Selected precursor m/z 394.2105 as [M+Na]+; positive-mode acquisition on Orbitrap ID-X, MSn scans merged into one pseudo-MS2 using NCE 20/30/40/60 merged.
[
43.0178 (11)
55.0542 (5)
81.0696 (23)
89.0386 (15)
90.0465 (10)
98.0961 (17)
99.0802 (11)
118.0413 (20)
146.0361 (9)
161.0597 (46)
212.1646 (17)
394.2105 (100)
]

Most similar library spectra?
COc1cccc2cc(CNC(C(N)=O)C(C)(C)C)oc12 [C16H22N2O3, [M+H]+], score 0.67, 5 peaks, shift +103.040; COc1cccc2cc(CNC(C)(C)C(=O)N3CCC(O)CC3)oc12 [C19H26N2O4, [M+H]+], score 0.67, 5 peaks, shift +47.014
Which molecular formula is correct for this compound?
C21H29N3O3
Label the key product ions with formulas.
212.1646 C12H22NO2+; 98.0961 C6H12N+; 89.0386 C7H5+; 81.0696 C6H9+; 43.0178 C2H3O+
Structure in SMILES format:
Cc1ccc(-c2nnc(CN3CCC(OCC4CCCCO4)CC3)o2)cc1
